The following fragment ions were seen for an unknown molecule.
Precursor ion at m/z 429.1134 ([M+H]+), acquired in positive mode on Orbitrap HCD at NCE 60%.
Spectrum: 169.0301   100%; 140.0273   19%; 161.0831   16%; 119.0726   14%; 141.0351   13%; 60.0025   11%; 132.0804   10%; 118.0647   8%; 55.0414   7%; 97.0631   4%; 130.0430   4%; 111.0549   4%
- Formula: C21H21ClN4O2S
- Please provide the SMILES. Cc1cc(OCc2nnc(SCC(=O)N3CCc4ccccc43)n2C)ccc1Cl
